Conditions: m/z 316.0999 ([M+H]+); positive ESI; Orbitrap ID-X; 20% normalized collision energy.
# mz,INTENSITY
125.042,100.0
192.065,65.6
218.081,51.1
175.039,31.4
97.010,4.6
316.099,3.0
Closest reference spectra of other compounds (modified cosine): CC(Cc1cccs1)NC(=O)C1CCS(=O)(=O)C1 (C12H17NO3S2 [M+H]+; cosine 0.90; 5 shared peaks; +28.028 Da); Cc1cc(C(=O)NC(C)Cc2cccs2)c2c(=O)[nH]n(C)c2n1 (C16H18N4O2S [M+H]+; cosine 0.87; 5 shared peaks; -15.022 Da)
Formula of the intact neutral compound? C17H17NO3S
Peak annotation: 218.081 C12H12NO3+; 192.065 C10H10NO3+; 175.039 C10H7O3+; 125.042 C7H9S+; 97.010 C5H5S+
Proposed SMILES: COc1cccc2cc(C(=O)NC(C)Cc3cccs3)oc12
